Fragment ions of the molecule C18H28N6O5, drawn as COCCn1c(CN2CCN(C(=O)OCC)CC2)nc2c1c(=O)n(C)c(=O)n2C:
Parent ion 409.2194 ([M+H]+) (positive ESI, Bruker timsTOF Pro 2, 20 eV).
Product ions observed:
strong (>30%): 251.1146 409.2204
medium (5-30%): 210.0880 221.1039
weak (<5%): 194.0927
CCS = 201.5
